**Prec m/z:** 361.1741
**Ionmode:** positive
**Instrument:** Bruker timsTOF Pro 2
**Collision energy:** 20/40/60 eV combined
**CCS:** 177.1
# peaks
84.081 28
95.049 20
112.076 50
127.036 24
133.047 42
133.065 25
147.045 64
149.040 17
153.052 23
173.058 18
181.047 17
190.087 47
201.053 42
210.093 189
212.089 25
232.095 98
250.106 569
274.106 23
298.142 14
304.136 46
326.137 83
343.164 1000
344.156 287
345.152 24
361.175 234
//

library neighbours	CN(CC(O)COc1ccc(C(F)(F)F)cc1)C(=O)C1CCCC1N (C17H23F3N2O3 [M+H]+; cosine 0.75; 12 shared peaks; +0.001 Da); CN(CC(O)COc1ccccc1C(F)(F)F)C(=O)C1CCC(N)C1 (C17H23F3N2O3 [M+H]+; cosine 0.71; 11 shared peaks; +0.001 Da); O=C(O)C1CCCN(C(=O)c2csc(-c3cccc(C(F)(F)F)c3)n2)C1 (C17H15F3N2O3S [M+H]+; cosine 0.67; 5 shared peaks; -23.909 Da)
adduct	[M+H]+
formula	C17H23F3N2O3
fragments	343.164 C17H22F3N2O2+; 250.106 C11H15F3NO2+; 232.095 C11H13F3NO+
groups	amide; alcohol; primary amine; benzene ring; trifluoromethyl
smiles	CN(CC(O)COc1ccccc1C(F)(F)F)C(=O)C1CCCC1N
